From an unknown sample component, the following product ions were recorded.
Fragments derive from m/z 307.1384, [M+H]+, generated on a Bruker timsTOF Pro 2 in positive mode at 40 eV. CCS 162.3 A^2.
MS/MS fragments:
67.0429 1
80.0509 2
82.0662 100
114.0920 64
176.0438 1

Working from [M+H]+: M = 307.1384 - 1.0073 = 306.1311 Da.
31 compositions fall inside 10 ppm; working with C12H17F3N4O2 (+2.5 ppm; RDBE 5).
Diagnostic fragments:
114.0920 C6H12NO+, loss of C6H6F3N3O
82.0662 C5H8N+, loss of C7H10F3N3O2
Substructure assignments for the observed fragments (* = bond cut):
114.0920 *C1CC(OC)CN1C
82.0662 *C1CC(*)N(C)C1
What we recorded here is (2S,4S)-4-methoxy-1-methyl-N-[1-(2,2,2-trifluoroethyl)-1H-pyrazol-3-yl]pyrrolidine-2-carboxamide, with formula C12H17F3N4O2 and SMILES O=C(Nc1ccn(CC(F)(F)F)n1)C1CC(OC)CN1C.
